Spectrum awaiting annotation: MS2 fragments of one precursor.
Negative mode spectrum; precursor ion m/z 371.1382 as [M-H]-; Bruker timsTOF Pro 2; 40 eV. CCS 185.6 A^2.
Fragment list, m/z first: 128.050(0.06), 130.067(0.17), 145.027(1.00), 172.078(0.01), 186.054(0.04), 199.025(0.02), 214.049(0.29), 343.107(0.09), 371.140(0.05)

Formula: C21H19F3N2O
Smiles: O=C(Cc1c[nH]c2ccccc12)NC1(c2cccc(C(F)(F)F)c2)CCC1
Name: 2-(1H-indol-3-yl)-N-{1-[3-(trifluoromethyl)phenyl]cyclobutyl}acetamide
